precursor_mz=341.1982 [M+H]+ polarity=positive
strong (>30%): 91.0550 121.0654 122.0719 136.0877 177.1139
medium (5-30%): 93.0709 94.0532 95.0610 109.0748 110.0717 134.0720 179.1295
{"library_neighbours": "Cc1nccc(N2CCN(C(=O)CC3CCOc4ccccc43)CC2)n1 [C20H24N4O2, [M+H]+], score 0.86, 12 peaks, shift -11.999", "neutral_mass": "340.1899", "formula": "C19H24N4O2", "fragments": "177.1139 C9H13N4+, 136.0877 C7H10N3+, 122.0719 C6H8N3+, 121.0654 C8H9O+, 91.0550 C7H7+", "smiles": "COc1ccccc1CCC(=O)N1CCN(c2ccnc(C)n2)CC1", "instrument": "Bruker timsTOF Pro 2", "collision_energy": "60 eV", "ccs": "180.6"}
